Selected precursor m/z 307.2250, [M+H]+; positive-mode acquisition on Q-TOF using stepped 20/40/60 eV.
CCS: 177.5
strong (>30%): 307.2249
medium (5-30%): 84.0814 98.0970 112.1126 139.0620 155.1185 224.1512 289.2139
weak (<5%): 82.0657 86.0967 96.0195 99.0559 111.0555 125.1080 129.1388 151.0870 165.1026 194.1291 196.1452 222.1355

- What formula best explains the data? C15H26N6O
- Best-matching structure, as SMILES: CC1CCN(CCNC(=O)c2cnnn2C2CCNCC2)C1
- Structure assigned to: N-[2-(3-methylpyrrolidin-1-yl)ethyl]-1-(piperidin-4-yl)-1H-1,2,3-triazole-5-carboxamide
